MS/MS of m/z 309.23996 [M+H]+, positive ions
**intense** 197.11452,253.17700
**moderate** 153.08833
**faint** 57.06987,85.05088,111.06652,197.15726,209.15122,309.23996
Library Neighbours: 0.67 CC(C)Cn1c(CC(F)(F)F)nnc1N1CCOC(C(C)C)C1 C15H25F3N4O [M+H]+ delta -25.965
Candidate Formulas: C17H31F3O (-0.1 ppm), C15H28N6O (+0.7 ppm), C12H29FN6O2 (-3.0 ppm), C13H33N4O2P (-4.6 ppm); 5 CHNOPSFCl formulas within 5 ppm
Formula: C15H28N6O
Precursor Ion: C15H29N6O+
Rdbe: 5
Smiles: CCC(C)Nc1nc(NC(C)(C)C)nc(N2CCOCC2)n1
Instrument: Orbitrap ID-X
Collision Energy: NCE 45%
